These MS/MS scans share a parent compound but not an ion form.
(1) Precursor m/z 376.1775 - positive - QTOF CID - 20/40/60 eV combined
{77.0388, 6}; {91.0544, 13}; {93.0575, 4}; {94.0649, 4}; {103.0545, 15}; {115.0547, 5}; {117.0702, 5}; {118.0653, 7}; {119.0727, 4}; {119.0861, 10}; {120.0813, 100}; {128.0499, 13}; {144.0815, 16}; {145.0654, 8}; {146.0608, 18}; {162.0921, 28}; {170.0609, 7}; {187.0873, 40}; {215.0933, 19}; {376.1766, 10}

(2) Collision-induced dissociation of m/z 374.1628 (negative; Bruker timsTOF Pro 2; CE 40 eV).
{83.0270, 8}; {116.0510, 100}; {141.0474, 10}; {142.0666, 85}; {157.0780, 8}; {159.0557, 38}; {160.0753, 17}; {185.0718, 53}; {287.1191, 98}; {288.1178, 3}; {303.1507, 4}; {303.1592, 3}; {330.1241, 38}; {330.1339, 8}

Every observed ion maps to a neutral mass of 375.1702 from 376.1775 as [M+H]+, 375.1701 from 374.1628 as [M-H]-.
Question: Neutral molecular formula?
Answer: C21H21N5O2
Question: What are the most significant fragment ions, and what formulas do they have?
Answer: from the [M-H]- precursor, 330.1241 C20H16N3O2-, 185.0718 C11H9N2O-, 157.0780 C10H9N2-, 142.0666 C10H8N-, 116.0510 C8H6N-
Question: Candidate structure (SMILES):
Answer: CC(NC(=O)c1ccc2c(c1)CCC2)c1ccc(-n2cc(C(N)=O)nn2)cc1
